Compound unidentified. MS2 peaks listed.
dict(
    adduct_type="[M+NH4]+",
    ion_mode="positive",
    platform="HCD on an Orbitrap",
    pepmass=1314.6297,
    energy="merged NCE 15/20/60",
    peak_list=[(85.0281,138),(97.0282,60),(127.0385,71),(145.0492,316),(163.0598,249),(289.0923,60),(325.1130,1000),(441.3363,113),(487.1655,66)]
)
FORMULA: C60H96O30
SMILES: CC1(C)CCC2(C(=O)OC3OC(COC4OC(CO)C(O)C(O)C4OC4OC(CO)C(O)C(O)C4O)C(O)C(OC4OC(CO)C(O)C(O)C4O)C3O)CCC3(C)C(=CCC4C5(C)CCC(O)C(C)(C(=O)OC6OC(CO)C(O)C(O)C6O)C5CCC43C)C2C1
REPORTED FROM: Gypsophila vaccaria, Gypsophila arabica
